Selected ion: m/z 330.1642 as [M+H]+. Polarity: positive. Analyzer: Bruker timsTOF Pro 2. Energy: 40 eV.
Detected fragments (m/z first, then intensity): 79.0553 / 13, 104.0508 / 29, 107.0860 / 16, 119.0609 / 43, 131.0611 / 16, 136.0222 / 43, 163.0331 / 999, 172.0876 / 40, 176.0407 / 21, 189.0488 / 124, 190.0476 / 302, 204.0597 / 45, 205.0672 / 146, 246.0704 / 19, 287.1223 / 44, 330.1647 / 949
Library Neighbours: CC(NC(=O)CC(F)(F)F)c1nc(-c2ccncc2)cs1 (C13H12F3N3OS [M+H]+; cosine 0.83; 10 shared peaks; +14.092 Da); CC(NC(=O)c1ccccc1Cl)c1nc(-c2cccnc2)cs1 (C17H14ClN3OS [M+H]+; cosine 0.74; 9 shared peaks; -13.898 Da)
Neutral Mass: 329.1562
Formula: C18H23N3OS
Fragments: 204.0597 C10H10N3S+, 189.0488 C10H9N2S+, 163.0331 C8H7N2S+
Groups: amide; pyridine; thiazole
Smiles: CC(NC(=O)CCC1CCCC1)c1nc(-c2ccncc2)cs1
Name: 3-cyclopentyl-N-{1-[4-(pyridin-4-yl)-1,3-thiazol-2-yl]ethyl}propanamide
